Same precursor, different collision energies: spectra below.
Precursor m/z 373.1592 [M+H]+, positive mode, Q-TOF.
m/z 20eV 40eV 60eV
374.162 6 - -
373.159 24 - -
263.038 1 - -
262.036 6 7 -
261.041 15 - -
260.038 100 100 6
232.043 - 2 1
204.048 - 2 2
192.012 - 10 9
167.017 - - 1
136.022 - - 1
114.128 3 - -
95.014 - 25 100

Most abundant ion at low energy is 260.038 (C13H10NO3S+); at high energy it is 95.014 (C5H3O2+).
formula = C20H24N2O3S
smiles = CC1(C)CN(C(=O)c2c(NC(=O)c3ccco3)sc3c2CCC3)C1(C)C
